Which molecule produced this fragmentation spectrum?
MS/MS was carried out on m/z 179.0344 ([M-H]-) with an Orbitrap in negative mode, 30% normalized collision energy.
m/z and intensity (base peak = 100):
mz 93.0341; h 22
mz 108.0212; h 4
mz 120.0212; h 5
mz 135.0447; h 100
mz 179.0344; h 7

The [M-H]- assignment implies a neutral mass of 179.0344 + 1.0073 = 180.0417 Da.
Only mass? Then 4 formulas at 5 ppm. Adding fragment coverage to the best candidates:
C7H10F2OS -2.0 ppm, 17%
C9H8O4 -3.2 ppm, 100%
C10H9FS +4.3 ppm, 0%
Peak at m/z 135.0447: consistent with C8H7O2- from C9H8O4, impossible for C7H10F2OS.
Fragments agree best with C9H8O4, which has 6 rings plus double bonds and a -3.2 ppm error.
Diagnostic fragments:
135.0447 C8H7O2-, loss of carbon dioxide (CO2)
120.0212 C7H4O2-, loss of C2H3O2
108.0212 C6H4O2-, loss of C3H3O2
93.0341 C6H5O-, loss of C3H2O3
To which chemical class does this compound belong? Organic oxygen compounds > Organooxygen compounds > Carbonyl compounds
Identity: 5-Acetylsalicylic acid, C9H8O4, structure c1c(C(C)=O)ccc(O)c1C(=O)O.
